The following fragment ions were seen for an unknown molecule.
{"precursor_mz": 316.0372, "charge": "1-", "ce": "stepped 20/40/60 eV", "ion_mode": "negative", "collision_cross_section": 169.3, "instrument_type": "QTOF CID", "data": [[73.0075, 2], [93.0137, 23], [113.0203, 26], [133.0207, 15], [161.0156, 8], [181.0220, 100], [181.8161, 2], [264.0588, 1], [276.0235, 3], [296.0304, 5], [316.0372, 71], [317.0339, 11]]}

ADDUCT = [M-H]-
NEUTRAL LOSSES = FH (hydrogen fluoride) to 296.0304
FORMULA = C15H9F2N3OS
SMILES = O=C(Nc1nc(-c2ccccc2)ns1)c1ccc(F)cc1F
